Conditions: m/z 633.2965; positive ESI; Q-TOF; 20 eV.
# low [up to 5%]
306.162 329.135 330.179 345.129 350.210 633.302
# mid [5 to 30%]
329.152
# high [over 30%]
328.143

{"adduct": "[2M+Na]+", "formula": "C19H19N3O", "rdbe": "12"}
